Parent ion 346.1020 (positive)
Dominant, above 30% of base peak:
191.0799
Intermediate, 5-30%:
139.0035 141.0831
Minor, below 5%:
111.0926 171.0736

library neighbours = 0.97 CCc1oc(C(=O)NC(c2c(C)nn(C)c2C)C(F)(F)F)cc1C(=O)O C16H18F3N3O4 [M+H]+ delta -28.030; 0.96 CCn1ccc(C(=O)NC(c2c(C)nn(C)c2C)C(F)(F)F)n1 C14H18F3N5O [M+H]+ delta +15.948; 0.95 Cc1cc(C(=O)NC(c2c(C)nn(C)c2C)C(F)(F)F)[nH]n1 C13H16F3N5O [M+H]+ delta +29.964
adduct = [M+H]+
neutral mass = 345.0936
formula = C14H14F3N3O4
precursor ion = C14H15F3N3O4+
smiles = Cc1nn(C)c(C)c1C(NC(=O)c1cc(C(=O)O)co1)C(F)(F)F
name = 5-{[2,2,2-trifluoro-1-(1,3,5-trimethyl-1H-pyrazol-4-yl)ethyl]carbamoyl}furan-3-carboxylic acid
instrument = Bruker timsTOF Pro 2
collision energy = 40 eV
ccs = 179.2
